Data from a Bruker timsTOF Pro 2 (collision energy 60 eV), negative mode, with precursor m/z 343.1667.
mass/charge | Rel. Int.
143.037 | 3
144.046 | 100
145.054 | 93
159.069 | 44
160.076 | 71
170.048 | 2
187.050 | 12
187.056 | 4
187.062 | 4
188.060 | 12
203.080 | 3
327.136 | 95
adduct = [M-H]-
formula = C19H24N2O4
groups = amide; lactam; benzene ring
smiles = CC1(C)C(=O)Nc2ccc(C(=O)NC3CCOC34CCOCC4)cc21
